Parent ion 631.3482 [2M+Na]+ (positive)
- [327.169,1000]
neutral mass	304.1787
formula	C17H24N2O3
instrument	Bruker timsTOF Pro 2
collision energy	stepped 20/40/60 eV
ccs	248.0
